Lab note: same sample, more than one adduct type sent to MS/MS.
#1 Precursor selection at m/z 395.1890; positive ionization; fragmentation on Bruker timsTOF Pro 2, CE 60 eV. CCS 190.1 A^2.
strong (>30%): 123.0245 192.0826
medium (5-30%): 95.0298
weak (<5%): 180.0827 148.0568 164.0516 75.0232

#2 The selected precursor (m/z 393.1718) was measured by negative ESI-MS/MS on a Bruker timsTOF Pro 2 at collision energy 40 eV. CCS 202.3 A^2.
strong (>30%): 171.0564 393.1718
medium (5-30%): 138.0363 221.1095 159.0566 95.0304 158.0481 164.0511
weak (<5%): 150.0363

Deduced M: 394.1817 from 395.1890 as [M+H]+; 394.1791 from 393.1718 as [M-H]-.
Question: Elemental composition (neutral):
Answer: C22H23FN4O2
Question: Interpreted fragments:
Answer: from the [M+H]+ precursor, 192.0826 C11H11FNO+; 180.0827 C10H11FNO+; 123.0245 C7H4FO+; 95.0298 C6H4F+
Question: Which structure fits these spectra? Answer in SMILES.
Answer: C1CN(C(=O)c2ccc(F)cc2)CCCN1CCc1nc2ccccc2c(=O)[nH]1
